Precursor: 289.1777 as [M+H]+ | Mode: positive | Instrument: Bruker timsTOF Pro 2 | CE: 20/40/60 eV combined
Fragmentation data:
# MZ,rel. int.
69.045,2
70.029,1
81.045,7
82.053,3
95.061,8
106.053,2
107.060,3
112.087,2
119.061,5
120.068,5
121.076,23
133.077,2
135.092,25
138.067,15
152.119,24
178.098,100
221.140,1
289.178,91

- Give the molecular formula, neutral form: C14H20N6O
- What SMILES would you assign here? O=C(NCCn1cccn1)NCC1CCn2ccnc2C1
